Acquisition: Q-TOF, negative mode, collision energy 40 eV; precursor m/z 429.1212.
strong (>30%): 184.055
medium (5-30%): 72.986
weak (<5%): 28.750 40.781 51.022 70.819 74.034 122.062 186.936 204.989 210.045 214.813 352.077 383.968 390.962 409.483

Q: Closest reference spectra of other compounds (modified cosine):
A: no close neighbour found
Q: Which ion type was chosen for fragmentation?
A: [M-H]-
Q: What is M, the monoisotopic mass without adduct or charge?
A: 430.1286
Q: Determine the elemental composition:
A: C18H21F3N4O3S
Q: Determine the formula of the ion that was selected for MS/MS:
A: C18H20F3N4O3S-
Q: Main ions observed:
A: 184.055 C7H10N3OS-
Q: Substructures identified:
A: methoxy; urea; benzene ring; trifluoromethyl
Q: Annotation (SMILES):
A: COCC(NC(=O)Nc1nnc(C2CCOCC2)s1)c1cccc(C(F)(F)F)c1
